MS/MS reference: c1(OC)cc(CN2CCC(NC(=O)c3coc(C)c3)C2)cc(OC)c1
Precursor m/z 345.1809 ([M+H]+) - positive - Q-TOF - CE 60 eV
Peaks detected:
- <peak mz="65.0389" i="7"/> <C5H5+>
- <peak mz="77.0387" i="70"/> <C6H5+>
- <peak mz="78.0460" i="29"/> <C6H6+>
- <peak mz="79.0535" i="10"/> <C6H7+>
- <peak mz="91.0547" i="100"/> <C7H7+>
- <peak mz="93.0700" i="5"/> <C7H9+>
- <peak mz="106.0417" i="11"/> <C7H6O+>
- <peak mz="108.0574" i="23"/> <C7H8O+>
- <peak mz="109.0286" i="14"/> <C6H5O2+>
- <peak mz="121.0654" i="49"/> <C8H9O+>
- <peak mz="136.0525" i="13"/> <C8H8O2+>
- <peak mz="151.0761" i="90"/> <C9H11O2+>
Collision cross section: 187.1
